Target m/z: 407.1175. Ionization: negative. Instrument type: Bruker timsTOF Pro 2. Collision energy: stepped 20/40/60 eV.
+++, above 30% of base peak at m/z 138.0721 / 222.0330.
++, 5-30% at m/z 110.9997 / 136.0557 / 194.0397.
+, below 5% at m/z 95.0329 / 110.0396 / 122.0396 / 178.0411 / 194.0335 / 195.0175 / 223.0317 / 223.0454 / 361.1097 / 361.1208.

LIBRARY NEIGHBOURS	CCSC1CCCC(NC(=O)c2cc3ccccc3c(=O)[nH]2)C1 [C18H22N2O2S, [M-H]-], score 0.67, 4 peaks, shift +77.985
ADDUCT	[M+HCOO]-
NEUTRAL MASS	362.1197
CANDIDATE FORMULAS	C19H20ClFN2O2 (-1.2 ppm), C12H19FN6O4S (+5.6 ppm), C11H19ClN8O4 (-6.9 ppm), C18H23N2O2PS (-6.9 ppm), C15H15F5N4O (+7.4 ppm); 107 CHNOPSFCl formulas within 10 ppm
FORMULA	C19H20ClFN2O2
FRAGMENTS	222.0330 C11H9ClNO2-, 138.0721 C8H9FN-, 136.0557 C8H7FN-
SMILES	CCN(C(=O)CCCNC(=O)c1ccc(Cl)cc1)c1ccc(F)cc1
